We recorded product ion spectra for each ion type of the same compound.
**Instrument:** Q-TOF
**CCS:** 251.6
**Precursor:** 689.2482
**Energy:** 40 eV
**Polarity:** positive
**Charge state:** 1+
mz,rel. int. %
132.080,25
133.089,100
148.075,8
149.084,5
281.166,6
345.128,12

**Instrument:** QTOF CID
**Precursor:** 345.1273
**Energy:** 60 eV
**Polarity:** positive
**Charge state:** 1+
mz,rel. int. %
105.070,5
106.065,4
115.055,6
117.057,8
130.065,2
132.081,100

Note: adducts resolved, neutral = 344.1205 from 689.2482 as [2M+H]+, 344.1200 from 345.1273 as [M+H]+.
FORMULA	C18H20N2O3S
FRAGMENTS	from the [M+H]+ precursor, 132.081 C9H10N+, 117.057 C8H7N+, 115.055 C9H7+, 106.065 C7H8N+, 105.070 C8H9+
SMILES	CC(=O)Nc1cc(S(=O)(=O)Nc2ccc3c(c2)CCC3)ccc1C
